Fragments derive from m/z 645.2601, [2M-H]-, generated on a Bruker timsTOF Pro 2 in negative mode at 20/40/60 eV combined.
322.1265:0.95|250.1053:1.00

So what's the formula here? C17H19F2NO3. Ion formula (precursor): C34H37F4N2O6-. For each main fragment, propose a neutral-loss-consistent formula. 322.1265 C17H18F2NO3-, 250.1053 C14H14F2NO-. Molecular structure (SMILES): O=C(O)CCN(Cc1ccc(F)c(F)c1)C(=O)C1C2CCCC21.
